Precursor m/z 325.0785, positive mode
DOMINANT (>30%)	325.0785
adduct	[M+H]+
candidate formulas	C12H18ClFN2O3S (+0.5 ppm), C13H16N4O2S2 (-0.8 ppm), C13H22ClO3PS (-1.1 ppm), C7H13ClF4N6O2 (-3.8 ppm), C16H15F2O3P (-4.5 ppm); 46 CHNOPSFCl formulas within 5 ppm
formula	C13H16N4O2S2
instrument	Orbitrap ID-X
collision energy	NCE 20%
